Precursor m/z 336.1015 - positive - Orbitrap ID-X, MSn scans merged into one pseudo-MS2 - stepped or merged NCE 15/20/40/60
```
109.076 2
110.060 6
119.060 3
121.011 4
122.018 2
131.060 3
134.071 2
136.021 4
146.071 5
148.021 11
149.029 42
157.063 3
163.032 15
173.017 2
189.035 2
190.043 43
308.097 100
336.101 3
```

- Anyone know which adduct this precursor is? [M+H]+
- Enter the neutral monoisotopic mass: 335.0953
- Possible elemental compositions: C15H23ClFNS2 (-0.7 ppm), C15H14F5NO2 (-0.7 ppm), C10H20F2NO7P (-1.0 ppm), C16H13N7S (-3.3 ppm), C16H18FN3S2 (+4.8 ppm); 43 CHNOPSFCl formulas within 5 ppm
- Top-ranked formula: C16H13N7S
- Label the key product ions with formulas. 190.043 C9H8N3S+
- Structure, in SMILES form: Cc1cccnc1Nc1nc(-c2cccc(-n3cnnn3)c2)cs1
